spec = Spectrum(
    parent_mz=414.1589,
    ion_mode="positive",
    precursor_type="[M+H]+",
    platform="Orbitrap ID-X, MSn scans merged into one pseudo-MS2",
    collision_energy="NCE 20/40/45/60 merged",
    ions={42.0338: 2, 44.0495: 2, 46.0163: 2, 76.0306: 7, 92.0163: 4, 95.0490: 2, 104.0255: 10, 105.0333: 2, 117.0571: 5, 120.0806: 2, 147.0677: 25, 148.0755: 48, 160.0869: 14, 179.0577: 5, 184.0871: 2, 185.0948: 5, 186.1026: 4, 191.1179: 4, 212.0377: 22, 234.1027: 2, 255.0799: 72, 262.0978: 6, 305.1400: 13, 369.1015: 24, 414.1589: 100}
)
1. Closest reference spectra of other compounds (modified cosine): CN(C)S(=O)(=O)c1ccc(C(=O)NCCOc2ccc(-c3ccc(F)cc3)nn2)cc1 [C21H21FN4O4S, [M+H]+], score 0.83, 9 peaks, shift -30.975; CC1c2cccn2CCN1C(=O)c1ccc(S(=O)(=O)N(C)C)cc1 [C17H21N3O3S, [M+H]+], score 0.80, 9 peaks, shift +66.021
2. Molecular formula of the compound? C20H23N5O3S
3. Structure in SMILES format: Cc1cc(-c2cccnc2)nn1CCNC(=O)c1ccc(S(=O)(=O)N(C)C)cc1
